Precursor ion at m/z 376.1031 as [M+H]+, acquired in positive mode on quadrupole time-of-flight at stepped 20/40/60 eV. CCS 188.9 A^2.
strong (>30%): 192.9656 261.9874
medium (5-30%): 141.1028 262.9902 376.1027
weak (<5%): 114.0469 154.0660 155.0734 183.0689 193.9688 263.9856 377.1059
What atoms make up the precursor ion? C18H23BrN3O+. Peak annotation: 261.9874 C12H9BrNO+; 155.0734 C11H9N+; 154.0660 C11H8N+; 141.1028 C7H13N2O+. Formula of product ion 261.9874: C12H9BrNO+. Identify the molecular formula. C18H22BrN3O. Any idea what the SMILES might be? CNCC1CCN(C(=O)c2ccc(-c3cccc(Br)c3)n2C)C1.
